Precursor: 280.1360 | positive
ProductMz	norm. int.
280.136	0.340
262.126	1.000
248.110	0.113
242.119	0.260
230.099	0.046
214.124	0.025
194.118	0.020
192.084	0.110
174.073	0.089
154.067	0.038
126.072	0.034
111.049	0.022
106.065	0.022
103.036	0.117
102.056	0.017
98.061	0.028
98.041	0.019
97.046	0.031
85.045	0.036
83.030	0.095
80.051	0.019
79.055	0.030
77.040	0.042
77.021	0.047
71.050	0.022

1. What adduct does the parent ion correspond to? [M+H]+
2. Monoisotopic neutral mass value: 279.1282
3. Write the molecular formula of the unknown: C12H19F2NO4
4. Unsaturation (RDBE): 3
5. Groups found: amide, alcohol, methoxy, morpholine
6. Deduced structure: COCC1CN(C(=O)C(F)(F)C2(O)CCC2)CCO1
7. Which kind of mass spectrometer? Bruker timsTOF Pro 2
8. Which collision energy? 20/40/60 eV combined
9. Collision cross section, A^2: 156.9
